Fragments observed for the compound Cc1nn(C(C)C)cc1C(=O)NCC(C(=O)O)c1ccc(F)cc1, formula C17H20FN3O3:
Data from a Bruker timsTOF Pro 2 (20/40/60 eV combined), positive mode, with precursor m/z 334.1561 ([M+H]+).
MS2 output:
peakList = [(83.061, 5, "C4H7N2+"), (109.040, 100, "C5H5N2O+"), (121.046, 3, "C8H6F+"), (127.051, 2), (138.069, 4), (146.041, 3, "C9H5FN+"), (151.087, 27), (164.051, 2, "C9H7FNO+"), (292.110, 29, "C14H15FN3O3+"), (334.157, 74, "C17H21FN3O3+")]
CCS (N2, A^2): 182.7
